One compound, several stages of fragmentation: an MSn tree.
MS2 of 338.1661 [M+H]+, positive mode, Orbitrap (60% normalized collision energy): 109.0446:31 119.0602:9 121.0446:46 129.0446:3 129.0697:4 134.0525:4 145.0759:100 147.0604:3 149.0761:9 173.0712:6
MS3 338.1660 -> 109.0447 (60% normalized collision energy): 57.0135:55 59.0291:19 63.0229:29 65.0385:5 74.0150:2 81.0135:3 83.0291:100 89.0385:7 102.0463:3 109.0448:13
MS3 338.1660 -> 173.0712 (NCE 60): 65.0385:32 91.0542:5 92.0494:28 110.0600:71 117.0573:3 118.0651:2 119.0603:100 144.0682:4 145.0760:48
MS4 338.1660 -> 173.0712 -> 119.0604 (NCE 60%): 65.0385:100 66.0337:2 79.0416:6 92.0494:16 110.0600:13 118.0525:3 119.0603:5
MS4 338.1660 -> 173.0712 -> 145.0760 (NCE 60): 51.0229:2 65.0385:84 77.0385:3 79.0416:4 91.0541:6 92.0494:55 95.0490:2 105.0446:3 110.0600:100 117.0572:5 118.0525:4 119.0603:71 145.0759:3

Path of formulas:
C20H21FN3O+ -(C13H15N3O)-> C7H6F+
C20H21FN3O+ -(C10H12FN)-> C10H9N2O+ -(C3H2O)-> C7H7N2+
C20H21FN3O+ -(C10H12FN)-> C10H9N2O+ -(CO)-> C9H9N2+
- Molecular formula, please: C20H20FN3O
- Translate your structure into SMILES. Cc1cccn2c(CC(=O)NCC3(c4ccc(F)cc4)CC3)cnc12
